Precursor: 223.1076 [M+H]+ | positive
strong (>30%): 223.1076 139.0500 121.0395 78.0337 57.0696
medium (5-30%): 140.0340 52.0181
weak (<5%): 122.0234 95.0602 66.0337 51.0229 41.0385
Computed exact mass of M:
222.1004
Based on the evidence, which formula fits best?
C11H14N2O3
Degrees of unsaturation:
6
Translate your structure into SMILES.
CC(C)(C)C(=O)Nc1ccncc1C(=O)O
Instrument:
Orbitrap ID-X, MSn scans merged into one pseudo-MS2
Energy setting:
merged NCE 20/30/40/60
